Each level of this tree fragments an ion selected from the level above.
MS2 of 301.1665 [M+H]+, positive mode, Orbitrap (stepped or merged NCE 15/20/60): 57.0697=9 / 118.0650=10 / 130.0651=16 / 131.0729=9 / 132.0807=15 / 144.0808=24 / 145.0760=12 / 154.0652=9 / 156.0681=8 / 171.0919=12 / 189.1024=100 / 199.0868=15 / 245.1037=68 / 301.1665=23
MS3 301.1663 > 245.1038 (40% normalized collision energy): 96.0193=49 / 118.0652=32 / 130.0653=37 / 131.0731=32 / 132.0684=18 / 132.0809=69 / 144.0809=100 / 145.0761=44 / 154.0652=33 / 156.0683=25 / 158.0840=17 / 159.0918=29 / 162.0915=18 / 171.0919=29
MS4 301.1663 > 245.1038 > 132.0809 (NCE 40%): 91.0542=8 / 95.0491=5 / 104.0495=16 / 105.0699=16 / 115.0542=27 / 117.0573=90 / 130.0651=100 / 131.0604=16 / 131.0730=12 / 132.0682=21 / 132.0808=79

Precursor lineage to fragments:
C16H21N4O2+ -(C4H8)-> C12H13N4O2+ -(C3H3N3O2)-> C9H10N+
Formula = C16H20N4O2
Smiles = N1(C(=O)c2cn(C(C)(C)C)nn2)CC(CO)c2ccccc21
